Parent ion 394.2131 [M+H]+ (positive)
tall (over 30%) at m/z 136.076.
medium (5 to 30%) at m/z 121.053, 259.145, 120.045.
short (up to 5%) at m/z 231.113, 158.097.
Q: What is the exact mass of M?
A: 393.2052
Q: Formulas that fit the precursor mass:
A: C16H27N9OS (-0.3 ppm), C23H27N3O3 (+1.5 ppm), C18H27F4N3O2 (+4.8 ppm), C23H30ClF2N (+5.9 ppm), C19H31N5S2 (+9.5 ppm); 61 CHNOPSFCl formulas within 10 ppm
Q: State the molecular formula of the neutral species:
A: C23H27N3O3
Q: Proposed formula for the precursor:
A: C23H28N3O3+
Q: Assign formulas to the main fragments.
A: 259.145 C15H19N2O2+; 136.076 C8H10NO+; 121.053 C7H7NO+; 120.045 C7H6NO+
Q: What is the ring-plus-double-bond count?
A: 12
Q: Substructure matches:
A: amide, lactam, methoxy, aniline nitrogen, benzene ring
Q: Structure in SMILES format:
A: COc1ccccc1N1CC(C(=O)N2CCCN(c3ccccc3)CC2)CC1=O
Q: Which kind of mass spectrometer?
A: Bruker timsTOF Pro 2
Q: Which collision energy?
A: 40 eV
Q: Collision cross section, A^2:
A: 188.3
